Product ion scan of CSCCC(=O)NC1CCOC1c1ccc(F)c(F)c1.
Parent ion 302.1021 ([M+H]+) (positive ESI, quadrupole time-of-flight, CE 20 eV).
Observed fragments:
mass_to_charge <- c(75.027, 103.022, 127.036, 165.051, 170.077, 182.078, 183.066, 200.089, 236.089, 284.091, 302.103)
h <- c(10, 7, 4, 4, 3, 41, 23, 100, 3, 7, 35)
ion <- c("C3H7S+", "C4H7OS+", "C7H5F2+", "C10H7F2+", "C9H10F2N+", "C10H10F2N+", NA, "C10H12F2NO+", "C13H12F2NO+", "C14H16F2NOS+", "C14H18F2NO2S+")
